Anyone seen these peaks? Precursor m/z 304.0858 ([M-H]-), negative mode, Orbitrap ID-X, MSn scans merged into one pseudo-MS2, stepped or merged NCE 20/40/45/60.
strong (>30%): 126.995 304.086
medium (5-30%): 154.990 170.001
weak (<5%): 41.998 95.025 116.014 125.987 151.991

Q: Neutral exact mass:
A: 305.0931
Q: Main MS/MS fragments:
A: 170.001 C7H5ClNO2-, 154.990 C7H4ClO2-, 126.995 C6H4ClO-
Q: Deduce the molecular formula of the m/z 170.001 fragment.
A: C7H5ClNO2-
Q: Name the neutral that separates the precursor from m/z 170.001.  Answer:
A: C8H10N2
Q: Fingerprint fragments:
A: 41.998 = cyanate
Q: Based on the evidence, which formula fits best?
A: C15H16ClN3O2
Q: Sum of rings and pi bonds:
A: 9
Q: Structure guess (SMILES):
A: Cn1ncc2c1CCCN(C(=O)c1ccc(Cl)cc1O)C2
